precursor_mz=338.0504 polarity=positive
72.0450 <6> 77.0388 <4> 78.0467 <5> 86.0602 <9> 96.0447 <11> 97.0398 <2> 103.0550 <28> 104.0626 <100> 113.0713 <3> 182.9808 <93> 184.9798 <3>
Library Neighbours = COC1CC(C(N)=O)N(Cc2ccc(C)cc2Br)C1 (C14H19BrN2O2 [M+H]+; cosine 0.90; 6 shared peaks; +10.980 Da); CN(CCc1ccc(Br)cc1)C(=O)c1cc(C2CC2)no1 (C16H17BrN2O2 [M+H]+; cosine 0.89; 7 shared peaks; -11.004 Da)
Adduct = [M+H]+
Formula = C14H16BrN3O2
Diagnostic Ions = 77.0388 = phenyl
Smiles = Cc1noc(C)c1NC(=O)NC(C)c1ccccc1Br
Instrument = Bruker timsTOF Pro 2
Collision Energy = 40 eV
Ccs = 165.3
